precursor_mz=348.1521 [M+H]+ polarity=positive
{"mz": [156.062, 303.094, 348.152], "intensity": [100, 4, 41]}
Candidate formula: C18H19F2N3O2. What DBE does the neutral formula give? 10. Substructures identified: amide, aniline nitrogen, benzene ring, aryl fluoride. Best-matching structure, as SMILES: CN(C)C(=O)c1ccc(NC(=O)CN(C)c2ccc(F)c(F)c2)cc1. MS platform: Bruker timsTOF Pro 2. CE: 20 eV. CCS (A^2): 188.6.
